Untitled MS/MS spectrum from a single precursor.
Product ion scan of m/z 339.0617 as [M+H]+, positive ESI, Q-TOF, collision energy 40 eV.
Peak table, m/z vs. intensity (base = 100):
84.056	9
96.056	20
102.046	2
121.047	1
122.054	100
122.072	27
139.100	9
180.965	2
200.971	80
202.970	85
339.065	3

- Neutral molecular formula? C14H16BrFN4
- Enter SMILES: CC(NC1CCc2ncnn2C1)c1ccc(Br)cc1F
- Compound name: N-[1-(4-bromo-2-fluorophenyl)ethyl]-5H,6H,7H,8H-[1,2,4]triazolo[1,5-a]pyridin-6-amine
